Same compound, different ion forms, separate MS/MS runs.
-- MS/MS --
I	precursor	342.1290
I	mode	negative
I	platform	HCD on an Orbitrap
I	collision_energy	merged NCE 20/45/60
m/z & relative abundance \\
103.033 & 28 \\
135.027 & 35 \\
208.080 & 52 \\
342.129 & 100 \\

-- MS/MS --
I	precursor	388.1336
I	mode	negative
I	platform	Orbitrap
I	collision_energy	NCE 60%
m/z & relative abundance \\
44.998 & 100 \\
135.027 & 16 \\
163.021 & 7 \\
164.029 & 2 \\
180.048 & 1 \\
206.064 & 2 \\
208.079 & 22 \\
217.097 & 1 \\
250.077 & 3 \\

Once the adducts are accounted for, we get 343.1363 from 342.1290 as [M-H]-; 343.1354 from 388.1336 as [M+HCOO]-.
Formula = C18H21N3O2S
Fragments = from the [M-H]- precursor, 208.080 C11H14NOS-; 135.027 C8H7S-
Name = N2,N2-DIMETHYL-N5-[(PYRIDIN-4-YL)METHYL]-4,5,6,7-TETRAHYDRO-1-BENZOTHIOPHENE-2,5-DICARBOXAMIDE
Smiles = CN(C)C(=O)c1cc2c(s1)CCC(C(=O)NCc1ccncc1)C2
